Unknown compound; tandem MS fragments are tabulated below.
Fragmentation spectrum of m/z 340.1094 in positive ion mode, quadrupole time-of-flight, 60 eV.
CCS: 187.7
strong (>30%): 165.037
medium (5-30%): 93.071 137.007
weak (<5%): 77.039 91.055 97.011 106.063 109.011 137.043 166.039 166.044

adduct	[M+Na]+
neutral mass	317.1198
fragments	165.037 C9H9OS+, 137.043 C8H9S+, 137.007 C7H5OS+, 109.011 C6H5S+, 97.011 C5H5S+
formula	C16H19N3O2S
rdbe	9
groups	amide, pyrrolidine, thiophene
smiles	Cc1nc(C2CCCN2C(=O)c2cc3c(s2)CCCC3)no1
